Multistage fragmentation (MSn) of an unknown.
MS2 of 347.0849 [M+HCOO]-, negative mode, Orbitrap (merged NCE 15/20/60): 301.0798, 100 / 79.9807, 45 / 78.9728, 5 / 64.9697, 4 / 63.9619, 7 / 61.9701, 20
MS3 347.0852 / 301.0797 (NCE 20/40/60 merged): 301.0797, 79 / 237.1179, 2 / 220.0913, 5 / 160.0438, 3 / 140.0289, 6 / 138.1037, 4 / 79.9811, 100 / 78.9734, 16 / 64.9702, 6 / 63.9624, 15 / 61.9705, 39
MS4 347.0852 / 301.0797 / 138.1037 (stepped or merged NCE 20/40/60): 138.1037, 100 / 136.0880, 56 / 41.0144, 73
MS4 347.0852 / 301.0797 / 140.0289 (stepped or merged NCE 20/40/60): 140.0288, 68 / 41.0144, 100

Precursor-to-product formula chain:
C12H19N4O4S2-, minus CH2O2 gives C11H17N4O2S2-, minus C6H11NO2S gives C5H6N3S-
Question: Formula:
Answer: C11H18N4O2S2
Question: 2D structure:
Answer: NS(=O)(=O)CC1CCCN(c2nc(C3CC3)ns2)C1
